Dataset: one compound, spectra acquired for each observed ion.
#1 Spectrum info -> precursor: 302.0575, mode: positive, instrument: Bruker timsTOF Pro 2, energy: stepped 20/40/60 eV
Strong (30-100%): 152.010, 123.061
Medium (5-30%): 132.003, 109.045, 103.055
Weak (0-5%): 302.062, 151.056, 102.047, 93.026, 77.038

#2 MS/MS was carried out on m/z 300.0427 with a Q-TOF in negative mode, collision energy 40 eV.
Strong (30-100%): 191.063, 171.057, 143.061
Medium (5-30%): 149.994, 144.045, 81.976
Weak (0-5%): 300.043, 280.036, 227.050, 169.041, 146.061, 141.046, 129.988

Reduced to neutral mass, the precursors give 301.0502 from 302.0575 as [M+H]+; 301.0500 from 300.0427 as [M-H]-.
Which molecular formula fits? C12H10F3N3OS. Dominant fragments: from the [M-H]- precursor, 280.036 C12H8F2N3OS-; 149.994 C3H2F2N3S-; 144.045 C9H6NO-. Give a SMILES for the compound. O=C(CCc1ccccc1F)Nc1nnc(C(F)F)s1.
